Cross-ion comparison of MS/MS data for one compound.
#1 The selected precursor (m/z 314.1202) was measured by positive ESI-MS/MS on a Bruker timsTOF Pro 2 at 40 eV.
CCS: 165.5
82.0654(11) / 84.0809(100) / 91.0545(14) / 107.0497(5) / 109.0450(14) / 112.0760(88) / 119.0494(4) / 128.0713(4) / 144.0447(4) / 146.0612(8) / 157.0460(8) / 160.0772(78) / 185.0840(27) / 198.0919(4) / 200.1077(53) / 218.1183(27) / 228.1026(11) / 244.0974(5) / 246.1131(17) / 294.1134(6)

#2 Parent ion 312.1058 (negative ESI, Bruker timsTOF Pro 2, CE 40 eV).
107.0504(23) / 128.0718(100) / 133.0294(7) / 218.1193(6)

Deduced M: 313.1129 from 314.1202 as [M+H]+, 313.1131 from 312.1058 as [M-H]-.
What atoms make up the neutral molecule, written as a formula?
C15H17F2NO4
Annotate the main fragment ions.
from the [M+H]+ precursor, 185.0840 C12H11NO+; 112.0760 C6H10NO+; 109.0450 C7H6F+; 91.0545 C7H7+; 84.0809 C5H10N+
Output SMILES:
CC1(C(=O)O)CCN(C(=O)Cc2ccccc2OC(F)F)C1
